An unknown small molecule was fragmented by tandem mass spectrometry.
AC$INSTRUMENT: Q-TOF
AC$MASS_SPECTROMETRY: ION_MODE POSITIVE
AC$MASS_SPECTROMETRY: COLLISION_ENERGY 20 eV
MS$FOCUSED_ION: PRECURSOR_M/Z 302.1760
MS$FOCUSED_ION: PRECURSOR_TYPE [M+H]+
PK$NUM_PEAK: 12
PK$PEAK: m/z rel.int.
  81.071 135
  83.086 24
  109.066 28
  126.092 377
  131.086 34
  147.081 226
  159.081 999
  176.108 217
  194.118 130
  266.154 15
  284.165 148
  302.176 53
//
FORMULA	C18H23NO3
SMILES	Cc1cccc(CC(CNC(=O)C2CC=CCC2)C(=O)O)c1
